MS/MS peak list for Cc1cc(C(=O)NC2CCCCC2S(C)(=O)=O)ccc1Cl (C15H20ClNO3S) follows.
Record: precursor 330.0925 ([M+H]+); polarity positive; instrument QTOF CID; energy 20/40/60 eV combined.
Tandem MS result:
89.039 7 C7H5+
99.000 4
125.016 40 C7H6Cl+
153.011 100 C8H6ClO+
330.093 12 C15H21ClNO3S+
Collision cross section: 174.8
